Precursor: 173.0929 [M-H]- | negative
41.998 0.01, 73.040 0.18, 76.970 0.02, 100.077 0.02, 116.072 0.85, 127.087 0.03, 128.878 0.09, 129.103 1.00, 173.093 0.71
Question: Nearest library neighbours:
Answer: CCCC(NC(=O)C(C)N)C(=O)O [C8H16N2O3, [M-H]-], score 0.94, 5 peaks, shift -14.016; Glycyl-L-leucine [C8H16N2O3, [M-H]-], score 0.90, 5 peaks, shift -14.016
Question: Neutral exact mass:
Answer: 174.1004
Question: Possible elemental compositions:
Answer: C7H14N2O3 (-1.5 ppm)
Question: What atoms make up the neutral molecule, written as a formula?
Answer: C7H14N2O3
Question: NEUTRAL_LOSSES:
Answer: CO2 (carbon dioxide) to 129.103
Question: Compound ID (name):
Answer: Glycyl-L-valine
Question: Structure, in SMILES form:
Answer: CC(C)C(NC(=O)CN)C(=O)O
Question: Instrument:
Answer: Orbitrap ID-X, MSn scans merged into one pseudo-MS2
Question: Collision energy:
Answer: stepped or merged NCE 20/30/40/60
